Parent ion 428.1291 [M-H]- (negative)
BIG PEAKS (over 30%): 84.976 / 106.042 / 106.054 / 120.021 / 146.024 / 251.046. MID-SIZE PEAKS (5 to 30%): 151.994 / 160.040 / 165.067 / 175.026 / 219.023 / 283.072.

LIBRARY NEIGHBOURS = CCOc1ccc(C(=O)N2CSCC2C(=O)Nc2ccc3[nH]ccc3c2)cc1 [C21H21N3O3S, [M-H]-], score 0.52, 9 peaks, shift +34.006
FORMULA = C21H23N3O5S
GROUPS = amide, methoxy, carbamate, thioether, benzene ring
SMILES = CCOc1ccc(C(=O)N2CSCC2C(=O)Nc2ccc(NC(=O)OC)cc2)cc1
INSTRUMENT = Bruker timsTOF Pro 2
COLLISION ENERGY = 60 eV
CCS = 210.6
